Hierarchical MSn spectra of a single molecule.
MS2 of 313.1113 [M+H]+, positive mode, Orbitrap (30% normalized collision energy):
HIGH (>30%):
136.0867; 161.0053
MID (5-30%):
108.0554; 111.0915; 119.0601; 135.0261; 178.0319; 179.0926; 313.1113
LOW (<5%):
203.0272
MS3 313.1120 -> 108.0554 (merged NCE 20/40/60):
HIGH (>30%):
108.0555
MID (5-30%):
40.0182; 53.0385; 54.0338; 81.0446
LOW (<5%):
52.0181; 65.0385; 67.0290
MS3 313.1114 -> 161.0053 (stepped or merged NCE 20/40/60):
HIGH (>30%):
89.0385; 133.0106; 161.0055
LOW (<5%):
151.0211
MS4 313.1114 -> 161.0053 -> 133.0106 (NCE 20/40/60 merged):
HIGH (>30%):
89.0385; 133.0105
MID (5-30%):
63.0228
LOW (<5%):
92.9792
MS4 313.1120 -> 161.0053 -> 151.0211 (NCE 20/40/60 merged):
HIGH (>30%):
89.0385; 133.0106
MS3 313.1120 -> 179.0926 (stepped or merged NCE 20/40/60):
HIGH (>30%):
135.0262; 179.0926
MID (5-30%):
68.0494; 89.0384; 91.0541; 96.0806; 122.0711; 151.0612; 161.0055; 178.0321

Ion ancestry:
C16H17N4OS+ -(C11H11NOS)-> C5H6N3+
C16H17N4OS+ -(C7H12N4)-> C9H5OS+ -(CO)-> C8H5S+
C16H17N4OS+ -(C8H6S)-> C8H11N4O+
Best-fit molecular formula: C16H16N4OS
2D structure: c1(C=NNC(=O)c2csc3ccccc23)cnn(CC)c1C
